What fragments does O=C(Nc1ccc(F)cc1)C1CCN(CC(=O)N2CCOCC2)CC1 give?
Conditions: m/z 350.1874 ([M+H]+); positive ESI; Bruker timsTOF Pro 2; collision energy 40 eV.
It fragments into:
strong (>30%): 235.1246
medium (5-30%): 96.0812 124.0760 192.0825 206.0977 239.1398
weak (<5%): 112.0761 124.0559
Collision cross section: 191.0
